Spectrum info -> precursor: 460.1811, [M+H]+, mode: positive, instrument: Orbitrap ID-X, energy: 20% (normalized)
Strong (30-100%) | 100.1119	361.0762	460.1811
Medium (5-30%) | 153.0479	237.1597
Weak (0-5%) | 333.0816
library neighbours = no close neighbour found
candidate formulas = C20H28F3N5S2 (0.0 ppm), C22H26FN5O3S (-0.5 ppm), C13H26FN7O10 (+2.8 ppm); 103 CHNOPSFCl formulas within 5 ppm
formula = C22H26FN5O3S
precursor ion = C22H27FN5O3S+
fragments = 361.0762 C16H14FN4O3S+; 237.1597 C13H21N2O2+; 100.1119 C6H14N+
smiles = C(=O)(Nc1ccc(F)cc1)c1nnc(C(=O)N2CCCC(C(=O)N3CCC(C)CC3)C2)s1
